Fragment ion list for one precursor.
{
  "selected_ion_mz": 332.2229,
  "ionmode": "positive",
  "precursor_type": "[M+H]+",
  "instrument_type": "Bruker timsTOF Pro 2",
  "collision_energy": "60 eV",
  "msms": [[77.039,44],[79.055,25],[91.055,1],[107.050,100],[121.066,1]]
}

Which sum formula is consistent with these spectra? C20H29NO3
Q: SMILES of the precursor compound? c1ccc(OC2CCCC2)c(CN2CCOC3(CCOCC3)C2)c1
Putative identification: 4-{[2-(cyclopentyloxy)phenyl]methyl}-1,9-dioxa-4-azaspiro[5.5]undecane
